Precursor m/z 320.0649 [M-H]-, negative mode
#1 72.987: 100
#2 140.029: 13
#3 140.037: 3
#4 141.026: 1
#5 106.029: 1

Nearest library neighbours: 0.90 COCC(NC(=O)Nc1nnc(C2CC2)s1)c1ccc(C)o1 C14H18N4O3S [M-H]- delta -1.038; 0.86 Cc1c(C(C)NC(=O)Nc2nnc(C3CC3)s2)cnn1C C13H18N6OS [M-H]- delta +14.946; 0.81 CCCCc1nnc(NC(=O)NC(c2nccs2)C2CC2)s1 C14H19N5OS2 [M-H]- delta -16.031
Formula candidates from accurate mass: C13H15N5OS2 (+1.2 ppm), C18H9F2N3O (+2.5 ppm), C8H10F3N9S (-3.2 ppm), C8H21FN3O3PS2 (-7.5 ppm); 73 CHNOPSFCl formulas within 10 ppm
Empirical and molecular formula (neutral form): C13H15N5OS2
Proposed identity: 3-[cyclopropyl(1,3-thiazol-2-yl)methyl]-1-(5-cyclopropyl-1,3,4-thiadiazol-2-yl)urea
Best-matching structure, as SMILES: O=C(Nc1nnc(C2CC2)s1)NC(c1nccs1)C1CC1
MS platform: Bruker timsTOF Pro 2
CE: 60 eV
Collision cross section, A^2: 182.1
